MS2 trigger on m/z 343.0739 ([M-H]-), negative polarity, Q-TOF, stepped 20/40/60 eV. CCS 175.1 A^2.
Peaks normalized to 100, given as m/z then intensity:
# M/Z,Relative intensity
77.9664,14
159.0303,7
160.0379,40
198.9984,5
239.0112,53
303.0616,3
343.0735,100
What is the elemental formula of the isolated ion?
C15H14F3N2O2S-
Note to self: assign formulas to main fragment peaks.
303.0616 C15H12FN2O2S-; 198.9984 C7H4FN2O2S-; 160.0379 C7H5F3N-; 77.9664 NO2S-
Which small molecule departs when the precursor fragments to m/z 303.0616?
F2H2
Neutral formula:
C15H15F3N2O2S
Q: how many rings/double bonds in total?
8
Can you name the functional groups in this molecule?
aniline nitrogen, sulfonamide, benzene ring, trifluoromethyl
Identify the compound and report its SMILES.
Cc1ccccc1CNc1ccc(S(N)(=O)=O)c(C(F)(F)F)c1
